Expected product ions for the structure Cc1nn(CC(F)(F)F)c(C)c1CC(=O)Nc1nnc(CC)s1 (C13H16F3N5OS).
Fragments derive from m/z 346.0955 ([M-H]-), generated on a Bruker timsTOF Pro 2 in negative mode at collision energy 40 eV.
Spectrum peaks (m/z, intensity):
(259.0810, 1.00)
(239.0745, 0.18)
(128.0278, 0.07)
(217.0592, 0.06)
(197.0517, 0.03)
CCS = 193.7
